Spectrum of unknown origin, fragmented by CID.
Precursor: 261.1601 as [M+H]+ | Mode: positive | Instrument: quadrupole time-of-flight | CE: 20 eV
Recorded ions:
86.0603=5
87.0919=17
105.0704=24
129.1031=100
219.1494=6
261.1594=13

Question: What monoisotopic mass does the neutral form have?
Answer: 260.1525
Question: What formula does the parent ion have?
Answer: C15H21N2O2+
Question: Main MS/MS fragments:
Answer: 219.1494 C13H19N2O+, 129.1031 C6H13N2O+, 105.0704 C8H9+, 87.0919 C4H11N2+, 86.0603 C4H8NO+
Question: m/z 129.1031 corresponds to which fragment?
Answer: C6H13N2O+
Question: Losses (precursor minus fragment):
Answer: C2H2O (ketene) to 219.1494
Question: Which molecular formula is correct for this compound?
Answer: C15H20N2O2
Question: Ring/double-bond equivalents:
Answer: 7
Question: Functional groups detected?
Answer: amide; benzene ring; piperazine
Question: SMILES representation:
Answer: CC(=O)N1CCN(C(=O)Cc2ccc(C)cc2)CC1
